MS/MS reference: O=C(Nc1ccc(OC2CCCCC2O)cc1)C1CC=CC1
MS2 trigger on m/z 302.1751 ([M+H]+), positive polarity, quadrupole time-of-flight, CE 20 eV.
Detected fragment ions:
large (> 30 %) at m/z 302.176 [C18H24NO3+]; 284.166 [C18H22NO2+]; 204.103 [C12H14NO2+].
medium (5–30 %) at m/z 216.102 [C13H14NO2+]; 188.108 [C12H14NO+]; 136.040 [C7H6NO2+]; 108.045 [C6H6NO+]; 81.071 [C6H9+].
small (≤ 5 %) at m/z 202.087 [C12H12NO2+]; 190.123 [C12H16NO+]; 122.061 [C7H8NO+].
Collision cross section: 181.6
